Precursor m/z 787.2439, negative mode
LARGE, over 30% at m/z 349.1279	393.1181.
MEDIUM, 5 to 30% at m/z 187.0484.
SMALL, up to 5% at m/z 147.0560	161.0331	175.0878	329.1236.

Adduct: [2M-H]-
Formula: C18H17F3N4O3
Precursor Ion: C36H33F6N8O6-
Fragments: 393.1181 C18H16F3N4O3-; 147.0560 C8H7N2O-
Smiles: O=C(O)c1ccc(C(=O)N2CCCN(c3ccc(C(F)(F)F)cn3)CC2)cn1
Instrument: Bruker timsTOF Pro 2
Collision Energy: stepped 20/40/60 eV
Ccs: 277.1
